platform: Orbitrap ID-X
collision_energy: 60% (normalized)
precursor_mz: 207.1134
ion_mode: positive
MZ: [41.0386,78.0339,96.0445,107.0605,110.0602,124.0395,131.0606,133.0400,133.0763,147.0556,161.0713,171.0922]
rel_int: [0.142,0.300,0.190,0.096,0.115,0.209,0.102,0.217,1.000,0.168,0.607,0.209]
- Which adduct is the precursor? [M+H]+
- Which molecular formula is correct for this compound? C11H14N2O2
- Index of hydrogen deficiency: 6
- Enter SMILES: C(=O)(O)c1cccnc1N1CCCCC1
- What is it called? 2-Piperidinonicotinic acid
